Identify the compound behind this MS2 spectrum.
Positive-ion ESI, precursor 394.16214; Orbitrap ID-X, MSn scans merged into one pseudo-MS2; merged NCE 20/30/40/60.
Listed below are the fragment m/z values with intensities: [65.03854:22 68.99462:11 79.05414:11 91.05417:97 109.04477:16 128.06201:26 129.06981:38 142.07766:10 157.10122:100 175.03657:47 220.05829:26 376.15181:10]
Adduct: [M+H]+
Formula: C21H22F3NO3
Smiles: O=C(Cc1ccc(OC(F)(F)F)cc1)NC1CCC(O)(c2ccccc2)CC1
